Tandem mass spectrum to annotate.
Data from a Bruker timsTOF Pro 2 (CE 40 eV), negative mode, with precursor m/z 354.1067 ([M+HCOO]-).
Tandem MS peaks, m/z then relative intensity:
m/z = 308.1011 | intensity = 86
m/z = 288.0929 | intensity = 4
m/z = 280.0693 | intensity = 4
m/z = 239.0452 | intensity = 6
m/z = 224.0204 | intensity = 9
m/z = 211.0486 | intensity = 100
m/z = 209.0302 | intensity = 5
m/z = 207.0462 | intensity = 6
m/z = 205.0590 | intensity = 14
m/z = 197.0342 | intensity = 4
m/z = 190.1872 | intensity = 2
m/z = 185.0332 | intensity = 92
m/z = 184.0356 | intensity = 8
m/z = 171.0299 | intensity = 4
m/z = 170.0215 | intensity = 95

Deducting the [M+HCOO]- adduct from the precursor gives 354.1067 - 44.9982 = 309.1085 Da.
39 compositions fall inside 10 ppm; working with C15H14F3N3O (-1.3 ppm; RDBE 9).
The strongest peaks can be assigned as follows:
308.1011 C15H13F3N3O-, loss of formic acid from the adduct (CH2O2)
224.0204 C10H3F3N2O-, loss of C6H12NO2
211.0486 C10H6F3N2-, loss of C6H9NO3
185.0332 C8H4F3N2-, loss of C8H11NO3
170.0215 C8H3F3N-, loss of C8H12N2O3
Match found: C15H14F3N3O / N#Cc1ccc(NC2CCN(C3CC3)C2=O)cc1C(F)(F)F
